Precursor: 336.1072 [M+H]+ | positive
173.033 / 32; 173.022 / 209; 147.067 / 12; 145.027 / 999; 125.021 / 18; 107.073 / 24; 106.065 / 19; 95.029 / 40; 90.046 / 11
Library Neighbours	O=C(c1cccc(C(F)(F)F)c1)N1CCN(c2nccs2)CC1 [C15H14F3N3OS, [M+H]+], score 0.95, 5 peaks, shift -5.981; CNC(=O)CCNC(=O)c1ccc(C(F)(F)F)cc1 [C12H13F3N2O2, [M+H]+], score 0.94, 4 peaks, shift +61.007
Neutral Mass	335.0994
Formula	C15H12F3N5O
Fragments	173.022 C8H4F3O+; 145.027 C7H4F3+
Smiles	N#Cc1nccnc1NCCNC(=O)c1ccc(C(F)(F)F)cc1
Instrument	Bruker timsTOF Pro 2
Collision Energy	60 eV
Ccs	179.4
